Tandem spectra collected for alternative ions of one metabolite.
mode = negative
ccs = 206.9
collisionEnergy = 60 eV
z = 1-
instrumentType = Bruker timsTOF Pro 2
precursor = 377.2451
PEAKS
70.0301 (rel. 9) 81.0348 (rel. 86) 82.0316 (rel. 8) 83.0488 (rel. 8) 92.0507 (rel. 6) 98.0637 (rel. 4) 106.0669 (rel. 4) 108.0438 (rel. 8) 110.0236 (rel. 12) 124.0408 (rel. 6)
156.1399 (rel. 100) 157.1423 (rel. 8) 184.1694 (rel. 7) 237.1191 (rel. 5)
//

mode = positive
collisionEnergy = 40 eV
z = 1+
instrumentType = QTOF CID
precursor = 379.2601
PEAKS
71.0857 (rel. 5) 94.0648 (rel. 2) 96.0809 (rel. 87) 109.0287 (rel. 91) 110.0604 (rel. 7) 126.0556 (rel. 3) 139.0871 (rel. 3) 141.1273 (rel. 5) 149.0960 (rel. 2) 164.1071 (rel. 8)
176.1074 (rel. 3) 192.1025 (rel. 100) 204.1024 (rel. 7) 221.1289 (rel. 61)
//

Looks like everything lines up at 378.2524 from 377.2451 as [M-H]-; 378.2528 from 379.2601 as [M+H]+ neutral.
Q: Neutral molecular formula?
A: C21H34N2O4
Q: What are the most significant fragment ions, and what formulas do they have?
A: from the [M+H]+ precursor, 221.1289 C12H17N2O2+, 192.1025 C11H14NO2+, 164.1071 C10H14NO+, 109.0287 C6H5O2+, 96.0809 C6H10N+
Q: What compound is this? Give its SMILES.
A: CCC(CC(=O)N1CCC(O)(CNC(=O)c2occc2C)CC1)C(C)(C)C
